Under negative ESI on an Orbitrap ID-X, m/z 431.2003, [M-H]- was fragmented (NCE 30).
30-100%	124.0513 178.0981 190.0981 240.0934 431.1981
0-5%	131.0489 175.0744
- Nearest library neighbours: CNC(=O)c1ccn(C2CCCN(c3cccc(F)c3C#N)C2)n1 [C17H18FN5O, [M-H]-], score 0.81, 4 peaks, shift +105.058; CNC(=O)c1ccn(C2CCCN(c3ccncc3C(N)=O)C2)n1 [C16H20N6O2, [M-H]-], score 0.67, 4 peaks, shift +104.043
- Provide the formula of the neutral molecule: C24H25FN6O
- Interpreted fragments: 240.0934 C14H11FN3-; 190.0981 C10H12N3O-; 178.0981 C9H12N3O-; 124.0513 C5H6N3O-
- So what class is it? Organoheterocyclic compounds > Benzimidazoles
- Identify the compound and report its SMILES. C1CC(N(C)c2nccc(=O)[nH]2)CCN1c1nc2ccccc2n1Cc1ccc(F)cc1
- Compound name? Mizolastine
